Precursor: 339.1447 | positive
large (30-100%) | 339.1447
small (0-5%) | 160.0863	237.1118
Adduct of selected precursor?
[M+H]+
Uncharged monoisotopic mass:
338.1379
Give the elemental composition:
C18H18N4O3
Annotated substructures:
amide, methoxy, benzene ring, imidazole
Tentative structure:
c12ccc(C(=O)Nc3cc(OC)cc(OC)c3)nn1cc(C1CC1)n2
Which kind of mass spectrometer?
Orbitrap ID-X
Collision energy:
NCE 20
